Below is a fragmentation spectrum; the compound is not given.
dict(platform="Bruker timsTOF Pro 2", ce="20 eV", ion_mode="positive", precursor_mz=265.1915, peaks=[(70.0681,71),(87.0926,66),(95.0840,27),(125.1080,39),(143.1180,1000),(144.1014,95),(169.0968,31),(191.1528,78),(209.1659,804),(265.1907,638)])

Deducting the [M+H-H2O]+ adduct from the precursor gives 265.1915 + 17.0033 = 282.1948 Da.
With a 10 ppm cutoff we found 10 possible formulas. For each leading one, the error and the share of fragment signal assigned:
C15H26N2O3 +1.6 ppm, 97%
C9H27N6O2P +5.2 ppm, 97%
C8H23FN8O2 +7.0 ppm, 97%
Parsimony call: C15H26N2O3 (+1.6 ppm, RDBE 4) beats C9H27N6O2P, which covers the fragments equally but needs more heteroatom kinds.
Major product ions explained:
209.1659 C12H21N2O+, loss of C3H4O
191.1528 C12H19N2+, loss of C3H6O2
169.0968 C8H13N2O2+, loss of C7H12
144.1014 C7H14NO2+, loss of C8H11N
143.1180 C7H15N2O+, loss of C8H10O
125.1080 C7H13N2+, loss of C8H12O2
87.0926 C4H11N2+, loss of C11H14O2
Suggested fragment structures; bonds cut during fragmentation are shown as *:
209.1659 *N1CCC(NC(=O)CC2(*)CCCCC2)C1
169.0968 *C(=O)NC1CCN(C(=O)CC)C1
143.1180 *NC1CCN(C(=O)CC)C1
87.0926 *NC1CCN(*)C1
Confirmed: CCC(=O)N1CCC(NC(=O)CC2(O)CCCCC2)C1 (C15H26N2O3).
